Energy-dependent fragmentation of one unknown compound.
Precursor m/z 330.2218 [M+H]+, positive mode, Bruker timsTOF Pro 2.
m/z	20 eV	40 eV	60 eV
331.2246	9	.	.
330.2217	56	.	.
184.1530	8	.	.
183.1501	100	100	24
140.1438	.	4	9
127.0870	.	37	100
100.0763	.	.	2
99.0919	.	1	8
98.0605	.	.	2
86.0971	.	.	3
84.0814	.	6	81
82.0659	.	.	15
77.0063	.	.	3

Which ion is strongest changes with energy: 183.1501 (C10H19N2O+) at the low end, 127.0870 (C6H11N2O+) at the high end.
Which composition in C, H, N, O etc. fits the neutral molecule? C16H31N3O2S
Molecular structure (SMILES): CC(C)CN1CCCC1CNC(=O)N1CCS(=O)CC(C)C1
